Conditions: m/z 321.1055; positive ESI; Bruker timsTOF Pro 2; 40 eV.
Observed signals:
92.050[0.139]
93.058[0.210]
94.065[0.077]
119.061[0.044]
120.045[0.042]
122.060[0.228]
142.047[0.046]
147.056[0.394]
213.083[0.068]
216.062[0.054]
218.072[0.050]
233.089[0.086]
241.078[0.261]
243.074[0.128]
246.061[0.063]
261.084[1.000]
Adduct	[M+H]+
Precursor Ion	C16H15F2N2O3+
Fragments	261.084 C14H11F2N2O+, 122.060 C7H8NO+, 93.058 C6H7N+
Formula	C16H14F2N2O3
Rdbe	10
Smiles	c1cc(F)cc(C(NC(=O)c2ccc(C)nc2)C(=O)OC)c1F
